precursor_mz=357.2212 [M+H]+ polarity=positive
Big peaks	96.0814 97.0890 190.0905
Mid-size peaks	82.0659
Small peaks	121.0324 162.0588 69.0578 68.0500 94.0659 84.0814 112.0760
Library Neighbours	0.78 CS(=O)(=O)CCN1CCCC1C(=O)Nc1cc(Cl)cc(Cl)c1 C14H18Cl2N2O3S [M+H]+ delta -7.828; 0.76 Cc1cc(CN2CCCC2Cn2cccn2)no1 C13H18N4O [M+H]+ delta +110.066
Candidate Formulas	C18H30ClFN4 (-1.1 ppm), C18H32N2O3S (+1.6 ppm), C13H27F3N6O2 (-2.3 ppm); 39 CHNOPSFCl formulas within 10 ppm
Formula	C18H32N2O3S
Precursor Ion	C18H33N2O3S+
Smiles	C1CC(C(=O)N2CCCC2C2CCCC2)N(CCS(=O)(=O)CC)C1
Instrument	Bruker timsTOF Pro 2
Collision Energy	60 eV
Ccs	185.6
